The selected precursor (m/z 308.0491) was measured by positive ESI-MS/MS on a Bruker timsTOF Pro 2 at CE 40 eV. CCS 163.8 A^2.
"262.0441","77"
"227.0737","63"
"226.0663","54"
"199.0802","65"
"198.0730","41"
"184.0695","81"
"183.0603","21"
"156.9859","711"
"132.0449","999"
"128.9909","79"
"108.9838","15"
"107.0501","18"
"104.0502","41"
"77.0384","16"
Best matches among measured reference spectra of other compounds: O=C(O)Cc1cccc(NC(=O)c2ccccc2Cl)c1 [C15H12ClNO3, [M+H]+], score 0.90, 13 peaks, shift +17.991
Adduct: [M+H]+
Which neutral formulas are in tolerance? C7H13Cl2F2N5O2 (+1.3 ppm), C15H11ClFNO3 (+2.2 ppm), C13H10FN3O3S (-2.8 ppm), C9H16Cl2FNO5 (+9.3 ppm); 69 CHNOPSFCl formulas within 10 ppm
Elemental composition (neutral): C15H11ClFNO3
Equivalents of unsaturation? 10
Putative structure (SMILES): O=C(O)Cc1cccc(NC(=O)c2ccc(F)cc2Cl)c1
